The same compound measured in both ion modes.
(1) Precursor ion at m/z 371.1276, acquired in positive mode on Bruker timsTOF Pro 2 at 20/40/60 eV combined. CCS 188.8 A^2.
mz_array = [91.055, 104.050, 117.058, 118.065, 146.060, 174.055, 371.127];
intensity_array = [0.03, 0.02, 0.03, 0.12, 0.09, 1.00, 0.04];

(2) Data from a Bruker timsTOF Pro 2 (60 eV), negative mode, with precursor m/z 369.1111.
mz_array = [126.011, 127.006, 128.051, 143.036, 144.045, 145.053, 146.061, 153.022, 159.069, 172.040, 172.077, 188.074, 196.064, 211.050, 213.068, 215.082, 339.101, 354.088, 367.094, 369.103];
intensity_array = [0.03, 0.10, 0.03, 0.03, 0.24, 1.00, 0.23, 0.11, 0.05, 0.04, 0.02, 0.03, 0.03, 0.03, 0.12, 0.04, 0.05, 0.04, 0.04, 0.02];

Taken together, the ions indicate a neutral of 370.1203 from 371.1276 as [M+H]+, 370.1184 from 369.1111 as [M-H]-.
1. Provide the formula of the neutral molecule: C19H19ClN4O2
2. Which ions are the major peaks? from the [M-H]- precursor, 339.101 C18H16ClN4O-, 153.022 C7H6ClN2-, 146.061 C9H8NO-, 144.045 C9H6NO-, 127.006 C5H4ClN2-
3. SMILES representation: O=C1CCc2cc(C(=O)N3CCN(c4ccc(Cl)cn4)CC3)ccc2N1
